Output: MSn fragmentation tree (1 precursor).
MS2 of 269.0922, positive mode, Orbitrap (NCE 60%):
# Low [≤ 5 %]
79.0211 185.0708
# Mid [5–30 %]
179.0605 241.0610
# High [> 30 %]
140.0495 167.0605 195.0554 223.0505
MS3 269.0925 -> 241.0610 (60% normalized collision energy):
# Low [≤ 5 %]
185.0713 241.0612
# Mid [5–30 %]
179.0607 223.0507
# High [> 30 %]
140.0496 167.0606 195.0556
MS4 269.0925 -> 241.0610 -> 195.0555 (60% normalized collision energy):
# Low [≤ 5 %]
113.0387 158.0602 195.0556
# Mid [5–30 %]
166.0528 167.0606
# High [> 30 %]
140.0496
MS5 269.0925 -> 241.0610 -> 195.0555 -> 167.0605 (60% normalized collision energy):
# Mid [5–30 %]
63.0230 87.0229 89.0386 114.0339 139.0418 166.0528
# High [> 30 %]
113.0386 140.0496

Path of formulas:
C15H13N2O3+ -(C2H4)-> C13H9N2O3+ -(CH2O2)-> C12H7N2O+ -(CO)-> C11H7N2+
ADDUCT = [M+H]+
FORMULA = C15H12N2O3
SMILES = CCOC(=O)c1c[nH]c2c(ccc3cccnc32)c1=O
